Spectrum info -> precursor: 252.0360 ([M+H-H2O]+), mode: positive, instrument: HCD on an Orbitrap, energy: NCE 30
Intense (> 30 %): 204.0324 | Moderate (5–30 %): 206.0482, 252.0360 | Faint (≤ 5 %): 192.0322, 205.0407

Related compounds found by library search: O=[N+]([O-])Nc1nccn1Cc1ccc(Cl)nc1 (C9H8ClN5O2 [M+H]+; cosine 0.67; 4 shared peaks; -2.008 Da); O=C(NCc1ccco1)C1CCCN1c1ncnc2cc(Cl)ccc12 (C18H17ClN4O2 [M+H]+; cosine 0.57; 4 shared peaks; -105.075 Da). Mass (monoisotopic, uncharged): 269.0390. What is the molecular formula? C11H12ClN3OS. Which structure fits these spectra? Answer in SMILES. C[S+]([O-])CCNc1ccc2cc(Cl)cnc2n1.
